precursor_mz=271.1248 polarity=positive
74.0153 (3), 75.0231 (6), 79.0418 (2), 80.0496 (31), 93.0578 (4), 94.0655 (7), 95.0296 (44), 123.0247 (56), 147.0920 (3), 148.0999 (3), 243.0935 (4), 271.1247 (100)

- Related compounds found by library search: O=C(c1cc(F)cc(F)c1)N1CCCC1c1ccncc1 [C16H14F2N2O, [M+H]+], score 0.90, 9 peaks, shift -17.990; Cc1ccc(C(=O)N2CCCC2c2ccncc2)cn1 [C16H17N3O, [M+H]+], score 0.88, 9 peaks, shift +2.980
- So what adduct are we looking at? [M+H]+
- Composition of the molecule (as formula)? C16H15FN2O
- formula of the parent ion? C16H16FN2O+
- Label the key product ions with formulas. 123.0247 C7H4FO+; 95.0296 C6H4F+; 80.0496 C5H6N+
- Annotated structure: O=C(c1cccc(F)c1)N1CCCC1c1ccncc1
- Known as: 4-[1-(3-fluorobenzoyl)pyrrolidin-2-yl]pyridine
- Instrument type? Bruker timsTOF Pro 2
- Collision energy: stepped 20/40/60 eV
- CCS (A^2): 167.0
